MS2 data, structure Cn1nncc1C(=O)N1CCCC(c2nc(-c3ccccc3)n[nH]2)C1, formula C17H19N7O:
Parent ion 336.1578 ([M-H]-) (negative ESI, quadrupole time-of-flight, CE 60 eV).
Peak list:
- weak (below 5%): 130.067; 183.067 [C10H7N4-]; 183.079; 227.123
- medium (5-30%): 157.065; 158.072 [C9H8N3-]; 182.060; 196.087 [C12H10N3-]; 197.083 [C11H9N4-]; 225.113 [C13H13N4-]; 227.131 [C13H15N4-]
- strong (above 30% of base peak): 170.073 [C10H8N3-]
CCS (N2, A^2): 275.9
